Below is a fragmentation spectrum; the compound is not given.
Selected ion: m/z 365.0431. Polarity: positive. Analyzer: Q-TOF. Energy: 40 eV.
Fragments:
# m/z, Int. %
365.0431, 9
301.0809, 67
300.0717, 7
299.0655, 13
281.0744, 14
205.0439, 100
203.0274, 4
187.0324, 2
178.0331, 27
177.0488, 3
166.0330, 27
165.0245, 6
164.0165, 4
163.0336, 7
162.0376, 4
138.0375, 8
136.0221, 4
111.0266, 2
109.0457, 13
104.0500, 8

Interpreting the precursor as [M+H]+ gives M = 365.0431 - 1.0073, i.e. 364.0358 Da.
formula_candidates=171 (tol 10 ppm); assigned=C16H13FN2O3S2; error=+1.8 ppm; rdbe=11
Top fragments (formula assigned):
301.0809 C16H14FN2OS+, loss of sulfur dioxide (O2S)
299.0655 C16H12FN2OS+, loss of H2O2S
281.0744 C16H13N2OS+, loss of FHO2S
203.0274 C10H7N2OS+, loss of C6H7FO2S
109.0457 C7H6F+, loss of C9H8N2O3S2; fluorobenzyl
Best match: O=c1[nH]c(Cc2ccccc2F)nc2sc3c(c12)CCS(=O)(=O)C3 [C16H13FN2O3S2]
